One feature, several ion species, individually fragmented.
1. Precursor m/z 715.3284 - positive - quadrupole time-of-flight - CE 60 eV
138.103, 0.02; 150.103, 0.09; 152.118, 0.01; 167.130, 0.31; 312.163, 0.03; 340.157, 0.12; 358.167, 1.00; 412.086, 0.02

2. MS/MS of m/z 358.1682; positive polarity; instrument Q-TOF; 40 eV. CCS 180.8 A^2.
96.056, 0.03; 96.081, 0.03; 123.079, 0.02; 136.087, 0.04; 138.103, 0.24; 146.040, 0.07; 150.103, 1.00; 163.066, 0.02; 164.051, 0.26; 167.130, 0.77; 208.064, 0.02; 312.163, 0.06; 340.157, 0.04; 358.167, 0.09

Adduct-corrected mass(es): 357.1606 from 715.3284 as [2M+H]+, 357.1609 from 358.1682 as [M+H]+.
- Molecular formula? C18H20FN5O2
- Assign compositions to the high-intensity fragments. from the [M+H]+ precursor, 167.130 C8H15N4+, 164.051 C9H7FNO+, 150.103 C8H12N3+, 146.040 C9H5FN+, 138.103 C7H12N3+
- Output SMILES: O=C1CC(C(=O)NCc2nnc3n2CCCCC3)c2ccc(F)cc2N1
